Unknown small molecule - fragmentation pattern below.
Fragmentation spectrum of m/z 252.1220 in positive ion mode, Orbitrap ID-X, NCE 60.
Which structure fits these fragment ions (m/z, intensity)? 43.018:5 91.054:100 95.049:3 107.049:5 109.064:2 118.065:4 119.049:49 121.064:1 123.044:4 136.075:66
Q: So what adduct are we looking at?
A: [M+H]+
Q: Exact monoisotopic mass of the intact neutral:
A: 251.1158
Q: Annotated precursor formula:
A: C13H18NO4+
Q: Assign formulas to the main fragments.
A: 136.075 C8H10NO+; 119.049 C8H7O+; 91.054 C7H7+
Q: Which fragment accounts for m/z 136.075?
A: C8H10NO+
Q: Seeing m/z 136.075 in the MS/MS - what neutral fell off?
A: C5H8O3
Q: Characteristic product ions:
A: 136.075 = tyrosine immonium, 107.049 = hydroxybenzyl, 91.054 = benzyl/tropylium
Q: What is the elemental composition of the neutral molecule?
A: C13H17NO4
Q: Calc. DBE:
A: 6
Q: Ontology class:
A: Organic acids and derivatives > Carboxylic acids and derivatives > Amino acids, peptides, and analogues
Q: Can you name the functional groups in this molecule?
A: ester; amide; phenol; benzene ring
Q: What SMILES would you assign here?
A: CCOC(=O)C(Cc1ccc(O)cc1)NC(C)=O
